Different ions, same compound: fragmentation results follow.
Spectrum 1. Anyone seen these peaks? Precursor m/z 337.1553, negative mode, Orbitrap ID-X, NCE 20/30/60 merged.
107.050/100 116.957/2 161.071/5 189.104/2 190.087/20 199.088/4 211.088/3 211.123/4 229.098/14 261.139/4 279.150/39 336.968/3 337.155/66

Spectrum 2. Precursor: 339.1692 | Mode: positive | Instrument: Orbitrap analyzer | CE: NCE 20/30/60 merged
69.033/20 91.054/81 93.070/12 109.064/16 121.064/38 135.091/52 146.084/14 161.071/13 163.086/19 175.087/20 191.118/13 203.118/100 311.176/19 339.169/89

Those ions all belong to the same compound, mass 338.1626 from 337.1553 as [M-H]-, 338.1619 from 339.1692 as [M+H]+.
1. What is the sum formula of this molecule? C20H22N2O3
2. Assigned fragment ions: from the [M-H]- precursor, 279.150 C18H19N2O-, 229.098 C13H13N2O2-, 211.123 C14H15N2-, 161.071 C9H9N2O-, 107.050 C7H7O-
3. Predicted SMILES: Cc1cccc(OCC(=O)Nc2cccc(NC(=O)C3CC3)c2C)c1
